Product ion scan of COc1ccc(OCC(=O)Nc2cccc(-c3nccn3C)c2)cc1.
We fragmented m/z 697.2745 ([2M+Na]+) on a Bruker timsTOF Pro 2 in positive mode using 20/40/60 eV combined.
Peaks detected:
strong (>30%): 360.131
medium (5-30%): 195.077
weak (<5%): 236.080
CCS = 265.8
